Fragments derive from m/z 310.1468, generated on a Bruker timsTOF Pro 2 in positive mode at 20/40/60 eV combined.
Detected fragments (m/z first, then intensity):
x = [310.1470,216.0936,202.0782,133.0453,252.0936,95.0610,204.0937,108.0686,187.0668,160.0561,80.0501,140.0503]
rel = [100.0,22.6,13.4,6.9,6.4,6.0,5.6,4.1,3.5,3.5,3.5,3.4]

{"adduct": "[M+H]+", "candidate_formulas": "C14H25F2NS2 (-0.4 ppm), C17H16FN5 (+1.8 ppm), C9H23N7OS2 (-3.3 ppm), C12H25ClN3O2P (+7.2 ppm), C13H22ClF2N3O (-7.8 ppm); 27 CHNOPSFCl formulas within 10 ppm", "formula": "C17H16FN5", "fragments": "216.0936 C12H11FN3+, 204.0937 C11H11FN3+, 202.0782 C11H9FN3+, 187.0668 C11H8FN2+, 95.0610 C5H7N2+", "rdbe": "12", "groups": "benzene ring; pyrimidine; aryl fluoride", "smiles": "Cc1cc(CNc2ncc(C)c(-c3ccccc3F)n2)ncn1"}
